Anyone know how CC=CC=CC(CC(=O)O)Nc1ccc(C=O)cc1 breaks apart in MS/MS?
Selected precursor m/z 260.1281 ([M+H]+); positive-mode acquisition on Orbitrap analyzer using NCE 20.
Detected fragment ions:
msms = [
    (122.060, 100, "C7H8NO+"),
    (93.070, 21, "C7H9+"),
    (260.128, 19, "C15H18NO3+"),
    (139.075, 8, "C8H11O2+"),
    (121.065, 5, "C8H9O+"),
    (97.064, 5, "C6H9O+"),
    (94.065, 4, "C6H8N+"),
    (79.054, 2, "C6H7+")
]
